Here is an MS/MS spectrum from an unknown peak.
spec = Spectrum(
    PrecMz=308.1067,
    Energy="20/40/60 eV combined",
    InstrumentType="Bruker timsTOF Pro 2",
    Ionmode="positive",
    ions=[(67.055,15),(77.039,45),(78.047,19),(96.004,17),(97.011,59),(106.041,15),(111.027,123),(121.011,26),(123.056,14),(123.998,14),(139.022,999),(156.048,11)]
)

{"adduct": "[M+H]+", "neutral_mass": "307.0991", "formula": "C14H17N3O3S", "groups": "amide; thiophene", "smiles": "CCc1ccsc1C(=O)NC1(c2ncon2)CCOCC1", "name": "3-ethyl-N-[4-(1,2,4-oxadiazol-3-yl)oxan-4-yl]thiophene-2-carboxamide"}
